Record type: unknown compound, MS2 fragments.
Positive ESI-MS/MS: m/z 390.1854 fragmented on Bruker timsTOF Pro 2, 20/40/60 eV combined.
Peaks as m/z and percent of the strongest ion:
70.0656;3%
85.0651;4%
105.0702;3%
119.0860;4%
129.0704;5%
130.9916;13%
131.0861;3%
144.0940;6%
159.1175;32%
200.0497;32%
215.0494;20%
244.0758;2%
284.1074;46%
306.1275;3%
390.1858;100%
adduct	[M+H]+
neutral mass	389.1773
precursor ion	C20H28N3O3S+
fragments	159.1175 C12H15+, 144.0940 C11H12+, 130.9916 C3H3N2O2S+, 129.0704 C10H9+, 85.0651 C5H9O+
diagnostic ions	70.0656 = pyrrolinium (proline/pyrrolidine immonium)
formula	C20H27N3O3S
rdbe	9
groups	sulfonamide, benzene ring, pyrrolidine, pyrazole
smiles	Cc1ccc(C)c(C2CCCN2S(=O)(=O)c2cnn(C3CCOCC3)c2)c1
